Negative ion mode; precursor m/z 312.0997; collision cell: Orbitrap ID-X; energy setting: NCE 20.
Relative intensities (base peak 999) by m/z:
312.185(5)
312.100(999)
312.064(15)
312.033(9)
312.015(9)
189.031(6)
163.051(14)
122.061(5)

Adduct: [M-H]-
Neutral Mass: 313.1063
Precursor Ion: C16H14N3O4-
Formula: C16H15N3O4
Rdbe: 11
Groups: amide, lactam, benzene ring, pyridine
Smiles: Cc1cc(C)c(C(=O)Nc2ccc3c(c2)NC(=O)CO3)c(=O)[nH]1
